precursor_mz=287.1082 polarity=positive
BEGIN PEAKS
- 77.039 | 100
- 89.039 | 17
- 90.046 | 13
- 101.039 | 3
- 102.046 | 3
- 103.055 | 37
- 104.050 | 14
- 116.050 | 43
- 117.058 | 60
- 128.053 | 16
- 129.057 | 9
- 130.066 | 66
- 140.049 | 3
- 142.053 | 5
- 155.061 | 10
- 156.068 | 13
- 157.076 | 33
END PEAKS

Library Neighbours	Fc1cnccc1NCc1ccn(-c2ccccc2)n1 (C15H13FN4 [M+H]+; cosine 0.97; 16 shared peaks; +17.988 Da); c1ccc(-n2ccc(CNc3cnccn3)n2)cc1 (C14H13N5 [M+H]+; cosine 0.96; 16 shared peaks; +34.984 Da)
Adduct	[M+H]+
Neutral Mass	286.1001
Formula	C13H14N6S
Fragments	157.076 C10H9N2+, 156.068 C10H8N2+, 155.061 C10H7N2+, 142.053 C9H6N2+, 77.039 C6H5+
Diagnostic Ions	77.039 = phenyl
Groups	thioether, benzene ring, pyrazole
Smiles	Cn1c(N)nnc1SCc1ccn(-c2ccccc2)n1
Instrument	Bruker timsTOF Pro 2
Collision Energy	60 eV
Ccs	165.1
